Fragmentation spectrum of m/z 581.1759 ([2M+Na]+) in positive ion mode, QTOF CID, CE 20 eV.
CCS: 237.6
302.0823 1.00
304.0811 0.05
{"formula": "C14H17NO3S"}
